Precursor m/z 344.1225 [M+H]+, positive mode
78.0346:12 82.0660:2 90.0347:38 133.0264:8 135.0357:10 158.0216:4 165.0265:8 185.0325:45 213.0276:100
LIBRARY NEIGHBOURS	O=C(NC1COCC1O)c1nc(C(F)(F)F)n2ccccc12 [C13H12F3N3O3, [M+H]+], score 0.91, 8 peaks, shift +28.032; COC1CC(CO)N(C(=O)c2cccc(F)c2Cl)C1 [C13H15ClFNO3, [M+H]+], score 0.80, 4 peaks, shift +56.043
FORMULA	C15H16F3N3O3
RDBE	8
NAME	[(2S,4S)-4-methoxy-1-[3-(trifluoromethyl)imidazo[1,5-a]pyridine-1-carbonyl]pyrrolidin-2-yl]methanol
SMILES	c12ccccn1c(C(F)(F)F)nc2C(=O)N1CC(OC)CC1CO
INSTRUMENT	Bruker timsTOF Pro 2
COLLISION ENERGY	60 eV
CCS	173.3
